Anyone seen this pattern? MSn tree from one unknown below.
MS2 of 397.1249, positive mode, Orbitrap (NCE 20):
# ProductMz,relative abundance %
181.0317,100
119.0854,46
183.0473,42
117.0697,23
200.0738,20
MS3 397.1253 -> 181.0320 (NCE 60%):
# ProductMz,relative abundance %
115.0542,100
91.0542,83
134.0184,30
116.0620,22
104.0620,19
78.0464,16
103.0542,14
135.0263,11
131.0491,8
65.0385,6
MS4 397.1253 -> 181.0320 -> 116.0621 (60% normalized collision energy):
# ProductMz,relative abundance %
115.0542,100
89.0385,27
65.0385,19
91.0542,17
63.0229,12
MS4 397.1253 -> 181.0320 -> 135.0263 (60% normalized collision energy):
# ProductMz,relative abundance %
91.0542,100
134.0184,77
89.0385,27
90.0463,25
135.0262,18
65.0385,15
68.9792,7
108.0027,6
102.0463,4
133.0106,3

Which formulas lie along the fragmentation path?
C18H25N2O4S2+ -(C9H16N2O2S)-> C9H9O2S+ -(HO2S)-> C9H8+
C18H25N2O4S2+ -(C9H16N2O2S)-> C9H9O2S+ -(CH2O2)-> C8H7S+
Precursor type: [M+NH4]+. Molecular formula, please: C18H21NO4S2. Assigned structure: Cc1ccc(CCS(=O)(=O)NC2CS(=O)(=O)Cc3ccccc32)cc1.
